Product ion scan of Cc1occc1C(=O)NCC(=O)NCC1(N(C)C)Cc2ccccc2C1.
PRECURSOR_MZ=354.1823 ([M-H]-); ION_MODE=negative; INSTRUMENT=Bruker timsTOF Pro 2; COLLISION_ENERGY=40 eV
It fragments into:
(81.035 18.7) = C5H5O-, (99.021 35.8) = C3H3N2O2-, (115.055 2.0) = C9H7-, (136.039 2.4) = C7H6NO2-, (138.056 10.2) = C7H8NO2-, (181.062 100.0) = C8H9N2O3-
Collision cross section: 186.4
